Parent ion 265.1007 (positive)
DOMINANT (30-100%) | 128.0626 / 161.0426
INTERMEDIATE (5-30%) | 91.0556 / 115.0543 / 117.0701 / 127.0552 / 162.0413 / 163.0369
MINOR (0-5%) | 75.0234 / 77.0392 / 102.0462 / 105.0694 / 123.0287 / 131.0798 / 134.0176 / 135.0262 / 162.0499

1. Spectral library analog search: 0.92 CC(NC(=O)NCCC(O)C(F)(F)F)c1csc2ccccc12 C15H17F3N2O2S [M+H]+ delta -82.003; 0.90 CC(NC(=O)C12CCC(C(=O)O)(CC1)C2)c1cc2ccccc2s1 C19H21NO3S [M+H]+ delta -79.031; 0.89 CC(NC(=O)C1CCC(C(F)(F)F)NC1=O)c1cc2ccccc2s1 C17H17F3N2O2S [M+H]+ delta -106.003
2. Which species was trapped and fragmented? [M+H]+
3. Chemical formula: C13H16N2O2S
4. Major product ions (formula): 162.0499 C10H10S+; 161.0426 C10H9S+
5. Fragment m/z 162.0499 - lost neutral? C3H7N2O2
6. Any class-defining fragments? 77.0392 = phenyl
7. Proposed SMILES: CC(NC(=O)NCCO)c1csc2ccccc12
8. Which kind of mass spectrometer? Bruker timsTOF Pro 2
9. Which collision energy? stepped 20/40/60 eV
10. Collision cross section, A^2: 157.1
